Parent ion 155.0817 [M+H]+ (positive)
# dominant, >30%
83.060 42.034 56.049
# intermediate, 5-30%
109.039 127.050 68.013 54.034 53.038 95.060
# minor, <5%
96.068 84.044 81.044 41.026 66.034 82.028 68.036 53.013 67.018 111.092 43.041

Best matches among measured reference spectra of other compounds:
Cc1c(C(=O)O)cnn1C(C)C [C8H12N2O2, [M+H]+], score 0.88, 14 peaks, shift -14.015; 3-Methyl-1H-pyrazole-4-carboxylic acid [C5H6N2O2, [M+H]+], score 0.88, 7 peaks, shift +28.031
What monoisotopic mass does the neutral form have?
154.0742
Formula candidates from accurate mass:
C7H10N2O2 (+1.3 ppm)
Assigned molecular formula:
C7H10N2O2
What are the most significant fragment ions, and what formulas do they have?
127.050 C5H7N2O2+; 109.039 C5H5N2O+; 96.068 C5H8N2+; 95.060 C5H7N2+; 83.060 C4H7N2+
Give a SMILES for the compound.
CCn1cc(C(=O)O)c(C)n1
MS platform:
Orbitrap ID-X
Collision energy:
60% (normalized)
